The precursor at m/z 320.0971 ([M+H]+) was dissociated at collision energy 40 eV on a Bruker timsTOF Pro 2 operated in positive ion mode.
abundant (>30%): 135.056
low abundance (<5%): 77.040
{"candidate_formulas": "C16H15ClFN3O (+3.3 ppm), C13H19ClFN3OS (-7.3 ppm), C7H19Cl2N7O3 (-8.8 ppm); 56 CHNOPSFCl formulas within 10 ppm", "formula": "C16H15ClFN3O", "rdbe": "10", "groups": "amide, benzene ring, pyrazole, aryl fluoride, aryl chloride", "smiles": "O=C(c1cc2n(n1)CCC2)N1CCc2c(Cl)cc(F)cc2C1"}
